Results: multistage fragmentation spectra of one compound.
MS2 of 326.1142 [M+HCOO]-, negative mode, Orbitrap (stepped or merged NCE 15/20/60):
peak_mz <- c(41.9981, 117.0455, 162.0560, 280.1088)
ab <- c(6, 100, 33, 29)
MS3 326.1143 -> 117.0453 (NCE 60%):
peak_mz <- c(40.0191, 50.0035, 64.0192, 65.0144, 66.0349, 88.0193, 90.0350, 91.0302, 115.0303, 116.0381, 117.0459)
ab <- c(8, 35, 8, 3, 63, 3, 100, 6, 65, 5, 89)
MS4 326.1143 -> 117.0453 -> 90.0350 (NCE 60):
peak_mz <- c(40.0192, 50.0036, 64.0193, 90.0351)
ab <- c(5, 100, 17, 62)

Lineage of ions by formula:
C17H16N3O4- -(C10H11NO4)-> C7H5N2- -(CHN)-> C6H4N-
{"formula": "C16H15N3O2", "smiles": "N#Cc1ccc(NC(=O)NCC(O)c2ccccc2)cc1"}
